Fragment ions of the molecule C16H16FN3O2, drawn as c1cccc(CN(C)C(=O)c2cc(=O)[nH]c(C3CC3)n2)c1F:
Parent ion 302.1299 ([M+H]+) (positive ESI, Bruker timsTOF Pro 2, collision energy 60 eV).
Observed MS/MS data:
[(109.046 100%) | (89.039 3%) | (83.030 25%)]
